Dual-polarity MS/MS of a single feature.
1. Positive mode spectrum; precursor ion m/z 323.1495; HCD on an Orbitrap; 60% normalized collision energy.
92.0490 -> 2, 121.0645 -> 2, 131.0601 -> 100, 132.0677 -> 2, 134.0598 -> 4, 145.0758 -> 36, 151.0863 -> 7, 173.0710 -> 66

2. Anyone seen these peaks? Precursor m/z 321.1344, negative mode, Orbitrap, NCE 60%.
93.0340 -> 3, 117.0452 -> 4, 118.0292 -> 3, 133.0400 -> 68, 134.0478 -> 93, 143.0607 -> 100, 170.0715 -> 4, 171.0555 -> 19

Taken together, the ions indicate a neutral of 322.1422 from 323.1495 as [M+H]+; 322.1417 from 321.1344 as [M-H]-.
Formula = C18H18N4O2
Fragments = from the [M+H]+ precursor, 173.0710 C10H9N2O+; 151.0863 C8H11N2O+; 145.0758 C9H9N2+; 134.0598 C8H8NO+; 131.0601 C8H7N2+
Smiles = COc1ccc(C=NNC(=O)CCc2nc3ccccc3[nH]2)cc1
Name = 3-(1H-benzimidazol-2-yl)-N'-(4-methoxybenzylidene)propanohydrazide
